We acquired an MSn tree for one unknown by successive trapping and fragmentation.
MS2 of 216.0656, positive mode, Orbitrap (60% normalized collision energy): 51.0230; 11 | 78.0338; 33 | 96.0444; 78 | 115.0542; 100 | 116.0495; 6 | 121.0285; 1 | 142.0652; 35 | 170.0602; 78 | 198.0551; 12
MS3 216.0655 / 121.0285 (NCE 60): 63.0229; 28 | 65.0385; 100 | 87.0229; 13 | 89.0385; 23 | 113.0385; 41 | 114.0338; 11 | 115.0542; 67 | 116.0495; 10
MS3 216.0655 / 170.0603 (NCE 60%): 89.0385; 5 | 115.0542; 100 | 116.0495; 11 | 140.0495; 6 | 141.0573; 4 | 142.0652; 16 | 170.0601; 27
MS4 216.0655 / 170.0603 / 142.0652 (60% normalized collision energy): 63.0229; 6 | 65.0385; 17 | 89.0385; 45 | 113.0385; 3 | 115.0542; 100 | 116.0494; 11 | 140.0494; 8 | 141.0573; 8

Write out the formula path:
C12H10NO3+, minus C5H5NO gives C7H5O2+
C12H10NO3+, minus CH2O2 gives C11H8NO+, minus CO gives C10H8N+
Precursor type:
[M+H]+
Anyone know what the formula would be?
C12H9NO3
Predicted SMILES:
O=C(O)c1ccccc1Oc1ccccn1
Library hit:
2-(pyridin-2-yloxy)benzoic acid
